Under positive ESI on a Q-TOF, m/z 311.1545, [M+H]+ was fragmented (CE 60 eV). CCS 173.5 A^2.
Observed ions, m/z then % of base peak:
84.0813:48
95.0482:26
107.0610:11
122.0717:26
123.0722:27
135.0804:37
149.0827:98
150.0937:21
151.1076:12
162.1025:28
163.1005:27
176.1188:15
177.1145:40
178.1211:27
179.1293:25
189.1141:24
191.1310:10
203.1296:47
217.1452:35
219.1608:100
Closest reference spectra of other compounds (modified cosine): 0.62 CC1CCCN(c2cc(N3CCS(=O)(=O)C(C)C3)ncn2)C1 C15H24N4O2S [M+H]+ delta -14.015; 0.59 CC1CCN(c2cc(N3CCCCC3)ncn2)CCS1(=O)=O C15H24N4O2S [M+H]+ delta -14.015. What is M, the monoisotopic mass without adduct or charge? 310.1463. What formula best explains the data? C14H22N4O2S. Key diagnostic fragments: 84.0813 = tetrahydropyridinium (piperidine type). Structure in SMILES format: O=S1(=O)CCCC1CNc1cc(N2CCCCC2)ncn1.
